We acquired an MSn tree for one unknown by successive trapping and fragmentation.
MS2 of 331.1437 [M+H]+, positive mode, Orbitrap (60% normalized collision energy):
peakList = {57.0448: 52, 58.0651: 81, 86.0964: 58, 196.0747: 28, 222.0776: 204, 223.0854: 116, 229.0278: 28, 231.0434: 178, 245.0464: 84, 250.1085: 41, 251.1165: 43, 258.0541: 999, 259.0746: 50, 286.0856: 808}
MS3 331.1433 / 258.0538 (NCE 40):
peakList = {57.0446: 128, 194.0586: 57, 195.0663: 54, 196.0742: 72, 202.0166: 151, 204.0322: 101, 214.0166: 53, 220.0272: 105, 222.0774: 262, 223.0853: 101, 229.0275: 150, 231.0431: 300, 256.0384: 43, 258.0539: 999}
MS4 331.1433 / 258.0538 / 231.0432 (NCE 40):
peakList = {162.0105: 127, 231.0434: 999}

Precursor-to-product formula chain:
C16H20ClN6+, minus C4H11N gives C12H9ClN5+, minus CHN gives C11H8ClN4+
Which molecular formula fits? C16H19ClN6
Identify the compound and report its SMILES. CN(C)CCCNc1ncnc2c1cnn2-c1ccc(Cl)cc1
